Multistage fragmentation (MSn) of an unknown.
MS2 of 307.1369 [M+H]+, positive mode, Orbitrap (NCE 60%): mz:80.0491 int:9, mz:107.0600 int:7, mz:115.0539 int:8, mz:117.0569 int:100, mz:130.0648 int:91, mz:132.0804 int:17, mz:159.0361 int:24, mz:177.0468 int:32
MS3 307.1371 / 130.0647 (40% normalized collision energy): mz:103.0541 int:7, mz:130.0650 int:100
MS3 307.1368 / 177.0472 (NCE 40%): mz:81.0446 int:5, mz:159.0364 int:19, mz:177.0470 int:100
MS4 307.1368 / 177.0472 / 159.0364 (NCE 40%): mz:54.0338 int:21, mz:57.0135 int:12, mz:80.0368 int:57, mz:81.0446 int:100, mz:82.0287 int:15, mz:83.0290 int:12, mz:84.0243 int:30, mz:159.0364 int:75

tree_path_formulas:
C15H17F2N4O+, minus C6H9F2N3O gives C9H8N+
Formula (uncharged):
C15H16F2N4O
What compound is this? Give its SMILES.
c1cncc(C(NC(=O)c2cc(C(F)F)n(C)n2)C2CC2)c1
